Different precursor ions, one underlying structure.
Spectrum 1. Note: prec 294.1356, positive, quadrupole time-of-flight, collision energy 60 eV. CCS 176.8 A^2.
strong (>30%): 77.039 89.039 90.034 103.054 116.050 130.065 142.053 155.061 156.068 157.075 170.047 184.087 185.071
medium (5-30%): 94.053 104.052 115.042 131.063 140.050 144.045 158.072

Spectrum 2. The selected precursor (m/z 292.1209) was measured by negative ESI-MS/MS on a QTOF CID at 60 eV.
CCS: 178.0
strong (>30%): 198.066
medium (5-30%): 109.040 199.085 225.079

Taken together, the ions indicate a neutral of 293.1283 from 294.1356 as [M+H]+; 293.1282 from 292.1209 as [M-H]-.
{"formula": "C16H15N5O", "fragments": "from the [M+H]+ precursor, 185.071 C11H9N2O+; 184.087 C11H10N3+; 157.075 C10H9N2+; 156.068 C10H8N2+; 142.053 C9H6N2+", "name": "6-methyl-N-{4-[(6-methylpyridazin-3-yl)oxy]phenyl}pyrimidin-4-amine", "smiles": "Cc1cc(Nc2ccc(Oc3ccc(C)nn3)cc2)ncn1"}
